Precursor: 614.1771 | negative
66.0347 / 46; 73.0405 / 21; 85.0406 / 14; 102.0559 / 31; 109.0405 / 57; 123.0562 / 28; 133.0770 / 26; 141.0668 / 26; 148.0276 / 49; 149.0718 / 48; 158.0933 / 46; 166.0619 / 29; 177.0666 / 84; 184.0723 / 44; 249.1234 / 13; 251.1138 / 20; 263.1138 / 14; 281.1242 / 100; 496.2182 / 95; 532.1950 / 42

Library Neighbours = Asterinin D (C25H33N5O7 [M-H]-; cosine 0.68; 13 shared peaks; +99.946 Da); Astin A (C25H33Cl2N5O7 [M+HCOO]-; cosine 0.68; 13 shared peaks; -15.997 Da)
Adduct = [M+HCOO]-
Formula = C25H33Cl2N5O6
Class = Hybrid peptides
Np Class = Amino acids and Peptides > Oligopeptides
Smiles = CCC1NC(=O)C2C(Cl)C(Cl)CN2C(=O)C(CC)NC(=O)CC(c2ccccc2)NC(=O)C(CO)NC1=O
Name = actinc
Instrument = Orbitrap ID-X
Collision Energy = NCE 15/20/60 merged
